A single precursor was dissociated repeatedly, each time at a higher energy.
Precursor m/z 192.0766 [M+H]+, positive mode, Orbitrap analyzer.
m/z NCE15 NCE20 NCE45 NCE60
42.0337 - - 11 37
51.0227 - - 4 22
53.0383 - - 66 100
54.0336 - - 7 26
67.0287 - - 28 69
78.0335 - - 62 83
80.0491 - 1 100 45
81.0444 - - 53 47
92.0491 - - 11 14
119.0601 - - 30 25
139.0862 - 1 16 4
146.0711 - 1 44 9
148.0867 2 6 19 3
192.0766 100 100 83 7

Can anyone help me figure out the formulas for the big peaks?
148.0867 C8H10N3+; 146.0711 C8H8N3+
Which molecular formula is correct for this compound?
C9H9N3O2
Write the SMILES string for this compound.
Cc1cc(C)n2nc(C(=O)O)cc2n1
